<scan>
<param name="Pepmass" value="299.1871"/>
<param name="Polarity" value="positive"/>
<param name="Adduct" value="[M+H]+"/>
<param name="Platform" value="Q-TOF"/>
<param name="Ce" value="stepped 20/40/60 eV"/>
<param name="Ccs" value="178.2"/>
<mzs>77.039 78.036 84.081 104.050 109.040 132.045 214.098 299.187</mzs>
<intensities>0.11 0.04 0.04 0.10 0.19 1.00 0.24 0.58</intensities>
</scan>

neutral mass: 298.1794
candidate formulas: C17H22N4O (+1.6 ppm), C11H24F2N4O3 (-6.1 ppm), C14H28F2O2S (+6.8 ppm), C11H27ClN4O3 (+8.9 ppm), C14H26N4OS (-9.8 ppm); 18 CHNOPSFCl formulas within 10 ppm
formula: C17H22N4O
diagnostic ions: 84.081 = tetrahydropyridinium (piperidine type); 77.039 = phenyl
groups: amide, tertiary amine, benzene ring, piperidine, pyrazole
smiles: C1CCCN(Cc2cccc(NC(=O)c3cnn(C)c3)c2)C1
